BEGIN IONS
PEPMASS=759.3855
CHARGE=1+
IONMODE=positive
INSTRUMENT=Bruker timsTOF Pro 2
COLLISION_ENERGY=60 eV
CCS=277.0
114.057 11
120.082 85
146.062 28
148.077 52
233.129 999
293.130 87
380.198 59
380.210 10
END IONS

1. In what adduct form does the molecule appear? [2M+H]+
2. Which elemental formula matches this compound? C22H25N3O3
3. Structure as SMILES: Cc1c(NCC(=O)N2CCc3ccccc32)cccc1C(=O)N1CCOCC1
